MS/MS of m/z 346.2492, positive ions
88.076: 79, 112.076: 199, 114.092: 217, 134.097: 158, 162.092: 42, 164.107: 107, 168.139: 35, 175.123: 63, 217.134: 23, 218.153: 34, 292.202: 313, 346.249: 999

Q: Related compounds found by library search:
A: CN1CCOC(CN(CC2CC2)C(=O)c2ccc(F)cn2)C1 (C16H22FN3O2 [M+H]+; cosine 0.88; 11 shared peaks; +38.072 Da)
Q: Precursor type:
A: [M+H]+
Q: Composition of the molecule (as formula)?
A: C20H31N3O2
Q: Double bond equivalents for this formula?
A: 7
Q: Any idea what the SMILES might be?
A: CN1CCOC(CN(CC2CC2)C(=O)c2ccc(C(C)(C)C)cn2)C1
Q: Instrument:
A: Bruker timsTOF Pro 2
Q: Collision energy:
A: stepped 20/40/60 eV
Q: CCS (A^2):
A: 189.5
